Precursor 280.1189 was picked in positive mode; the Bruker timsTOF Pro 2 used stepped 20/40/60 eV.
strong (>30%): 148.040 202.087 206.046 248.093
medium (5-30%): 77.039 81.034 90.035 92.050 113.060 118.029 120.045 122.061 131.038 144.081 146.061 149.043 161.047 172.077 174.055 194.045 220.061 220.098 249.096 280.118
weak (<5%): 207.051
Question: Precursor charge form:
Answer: [M+H]+
Question: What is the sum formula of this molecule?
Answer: C14H17NO5
Question: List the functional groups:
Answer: carboxylic acid; amide; methoxy; benzene ring
Question: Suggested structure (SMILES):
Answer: c1ccc(NC(=O)C2CC(OC)C2)cc1OCC(=O)O
Question: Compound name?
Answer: 2-[3-(3-methoxycyclobutaneamido)phenoxy]acetic acid
